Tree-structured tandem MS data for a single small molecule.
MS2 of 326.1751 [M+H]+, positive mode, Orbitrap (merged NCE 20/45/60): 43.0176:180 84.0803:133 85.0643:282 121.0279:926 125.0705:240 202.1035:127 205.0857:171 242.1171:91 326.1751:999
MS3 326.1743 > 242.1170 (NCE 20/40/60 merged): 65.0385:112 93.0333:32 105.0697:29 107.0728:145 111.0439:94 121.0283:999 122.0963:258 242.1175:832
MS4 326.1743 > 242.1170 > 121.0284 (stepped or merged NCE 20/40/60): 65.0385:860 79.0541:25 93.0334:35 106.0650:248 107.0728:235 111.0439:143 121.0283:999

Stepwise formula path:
C20H24NO3+ -(C5H8O)-> C15H16NO2+ -(C8H11N)-> C7H5O2+
Top-ranked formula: C20H23NO3. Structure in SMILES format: Cc1cccc(C)c1NC(=O)c1ccc(OCC2CCCO2)cc1.
